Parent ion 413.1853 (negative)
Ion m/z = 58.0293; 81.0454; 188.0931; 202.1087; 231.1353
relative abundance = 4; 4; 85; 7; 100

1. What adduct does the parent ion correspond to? [M+Cl]-
2. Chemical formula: C21H26N6O
3. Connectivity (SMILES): Cc1nc(NCCNC(=O)CCCc2ccccc2)cc(-n2ccnc2C)n1
4. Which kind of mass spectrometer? Orbitrap ID-X
5. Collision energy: NCE 60
